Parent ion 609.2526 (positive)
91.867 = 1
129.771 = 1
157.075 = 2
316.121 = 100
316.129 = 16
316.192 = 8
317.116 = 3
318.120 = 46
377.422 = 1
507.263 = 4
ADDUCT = [2M+Na]+
FORMULA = C13H19N5OS
FRAGMENTS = 316.121 C13H19N5NaOS+
INSTRUMENT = Bruker timsTOF Pro 2
COLLISION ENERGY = 40 eV
CCS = 230.7
